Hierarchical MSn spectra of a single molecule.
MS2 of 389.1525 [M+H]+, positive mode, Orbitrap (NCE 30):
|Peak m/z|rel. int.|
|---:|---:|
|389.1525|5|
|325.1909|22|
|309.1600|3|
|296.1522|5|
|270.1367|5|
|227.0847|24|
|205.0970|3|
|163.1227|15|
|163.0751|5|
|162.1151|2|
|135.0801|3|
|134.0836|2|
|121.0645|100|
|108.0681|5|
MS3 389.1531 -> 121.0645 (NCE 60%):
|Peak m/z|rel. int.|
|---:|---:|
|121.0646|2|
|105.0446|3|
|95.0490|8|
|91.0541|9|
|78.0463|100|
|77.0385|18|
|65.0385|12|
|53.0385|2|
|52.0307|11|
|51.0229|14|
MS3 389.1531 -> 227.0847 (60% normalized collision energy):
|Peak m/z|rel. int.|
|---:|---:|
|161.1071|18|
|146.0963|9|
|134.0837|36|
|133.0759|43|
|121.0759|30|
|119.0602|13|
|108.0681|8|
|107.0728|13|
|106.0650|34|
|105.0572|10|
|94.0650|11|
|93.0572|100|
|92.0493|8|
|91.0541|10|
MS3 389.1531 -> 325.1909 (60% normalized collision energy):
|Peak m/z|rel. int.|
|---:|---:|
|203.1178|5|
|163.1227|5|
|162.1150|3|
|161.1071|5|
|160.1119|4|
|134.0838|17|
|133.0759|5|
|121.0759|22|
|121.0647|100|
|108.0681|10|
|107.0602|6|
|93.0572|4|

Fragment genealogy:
C20H25N2O4S+ -(C12H16N2O3S)-> C8H9O+
C20H25N2O4S+ -(C10H10O2)-> C10H15N2O2S+
C20H25N2O4S+ -(O2S)-> C20H25N2O2+
1. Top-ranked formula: C20H24N2O4S
2. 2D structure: COc1ccc(CCC(=O)Nc2ccc(N3CCCCS3(=O)=O)cc2)cc1
